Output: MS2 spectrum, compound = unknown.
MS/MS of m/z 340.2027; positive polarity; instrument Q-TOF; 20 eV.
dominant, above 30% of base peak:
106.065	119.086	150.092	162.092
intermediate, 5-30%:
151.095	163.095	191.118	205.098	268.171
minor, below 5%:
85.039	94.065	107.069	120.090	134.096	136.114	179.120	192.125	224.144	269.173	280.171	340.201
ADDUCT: [M+H]+
NEUTRAL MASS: 339.1947
PRECURSOR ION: C20H26N3O2+
FRAGMENTS: 205.098 C11H13N2O2+, 191.118 C11H15N2O+, 162.092 C10H12NO+, 150.092 C9H12NO+, 119.086 C9H11+, 106.065 C7H8N+
FORMULA: C20H25N3O2
SMILES: CCNC(=O)c1ccc(CNC(=O)NCc2ccc(CC)cc2)cc1
